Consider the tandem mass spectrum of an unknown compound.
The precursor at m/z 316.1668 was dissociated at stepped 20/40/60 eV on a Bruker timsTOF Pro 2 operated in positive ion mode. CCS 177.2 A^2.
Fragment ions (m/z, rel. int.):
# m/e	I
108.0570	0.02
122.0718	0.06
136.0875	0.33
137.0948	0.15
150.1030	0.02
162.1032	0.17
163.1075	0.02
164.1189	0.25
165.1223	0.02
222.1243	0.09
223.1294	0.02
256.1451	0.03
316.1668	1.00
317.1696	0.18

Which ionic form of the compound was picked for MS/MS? [M+H]+. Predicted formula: C17H21N3O3. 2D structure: COC(=O)C1CCc2nnc(CCOc3ccccc3)n2CC1.
